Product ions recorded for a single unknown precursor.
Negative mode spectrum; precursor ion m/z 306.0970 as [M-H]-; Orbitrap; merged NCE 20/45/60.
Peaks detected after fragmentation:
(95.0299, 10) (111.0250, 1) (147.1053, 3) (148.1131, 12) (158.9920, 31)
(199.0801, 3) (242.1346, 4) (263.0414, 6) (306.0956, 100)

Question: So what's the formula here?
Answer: C16H18FNO2S
Question: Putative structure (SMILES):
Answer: CCCCc1ccc(NS(=O)(=O)c2ccc(F)cc2)cc1
